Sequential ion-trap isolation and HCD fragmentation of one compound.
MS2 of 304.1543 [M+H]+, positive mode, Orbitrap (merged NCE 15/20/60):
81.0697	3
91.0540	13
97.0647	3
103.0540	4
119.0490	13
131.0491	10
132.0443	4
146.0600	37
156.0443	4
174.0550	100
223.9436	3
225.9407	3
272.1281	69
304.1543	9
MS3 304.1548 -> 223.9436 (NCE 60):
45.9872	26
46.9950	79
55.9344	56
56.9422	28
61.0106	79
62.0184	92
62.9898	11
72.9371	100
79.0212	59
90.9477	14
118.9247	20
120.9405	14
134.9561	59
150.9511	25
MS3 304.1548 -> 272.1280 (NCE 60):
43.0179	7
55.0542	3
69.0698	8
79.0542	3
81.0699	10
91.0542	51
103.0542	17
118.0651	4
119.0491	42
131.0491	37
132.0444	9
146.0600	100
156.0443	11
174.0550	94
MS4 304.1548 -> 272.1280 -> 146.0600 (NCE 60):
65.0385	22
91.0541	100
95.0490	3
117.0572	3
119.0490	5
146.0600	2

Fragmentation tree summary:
C17H22NO4+ -(CH4O)-> C16H18NO3+ -(C7H10O2)-> C9H8NO+
Formula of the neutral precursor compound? C17H21NO4. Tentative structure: C1CC(C)(NC(=O)c2oc3ccccc3c2COC)CCO1.
